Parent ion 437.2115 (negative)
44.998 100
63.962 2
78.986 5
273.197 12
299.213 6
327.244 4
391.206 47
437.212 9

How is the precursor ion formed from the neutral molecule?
[M+HCOO]-
Assigned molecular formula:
C21H32N2O3S
Which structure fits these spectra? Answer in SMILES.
CC(C)(C)c1ccc(C2(NC(=O)CN3CCS(=O)(=O)CC3)CCCC2)cc1
Compound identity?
N-[1-(4-tert-butylphenyl)cyclopentyl]-2-(1,1-dioxo-1lambda6-thiomorpholin-4-yl)acetamide
Instrument:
Orbitrap ID-X, MSn scans merged into one pseudo-MS2
Collision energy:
stepped or merged NCE 15/20/40/60
